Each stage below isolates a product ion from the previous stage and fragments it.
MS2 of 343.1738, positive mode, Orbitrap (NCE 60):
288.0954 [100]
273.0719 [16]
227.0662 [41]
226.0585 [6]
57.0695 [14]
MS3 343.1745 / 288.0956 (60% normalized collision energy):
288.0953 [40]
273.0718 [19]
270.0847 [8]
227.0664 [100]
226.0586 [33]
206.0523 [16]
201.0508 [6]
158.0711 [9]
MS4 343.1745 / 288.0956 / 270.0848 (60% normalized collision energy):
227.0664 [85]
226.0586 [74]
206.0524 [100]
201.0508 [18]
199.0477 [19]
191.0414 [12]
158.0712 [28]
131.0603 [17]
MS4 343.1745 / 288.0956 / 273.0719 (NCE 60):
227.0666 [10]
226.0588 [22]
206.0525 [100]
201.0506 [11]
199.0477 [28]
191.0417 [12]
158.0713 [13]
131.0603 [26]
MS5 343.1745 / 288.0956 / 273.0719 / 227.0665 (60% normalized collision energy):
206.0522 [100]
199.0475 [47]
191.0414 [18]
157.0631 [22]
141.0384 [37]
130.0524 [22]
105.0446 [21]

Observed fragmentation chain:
C16H22F3N4O+, minus CH10FN gives C15H12F2N3O+, minus H2O gives C15H10F2N3+
C16H22F3N4O+, minus CH10FN gives C15H12F2N3O+, minus CH3 gives C14H9F2N3O+
adduct	[M+H]+
formula	C16H21F3N4O
smiles	CC(C)CNC(=O)c1cc2nc(C(C)(C)C)cc(C(F)(F)F)n2n1
name	5-tert-butyl-N-(2-methylpropyl)-7-(trifluoromethyl)pyrazolo[1,5-a]pyrimidine-2-carboxamide
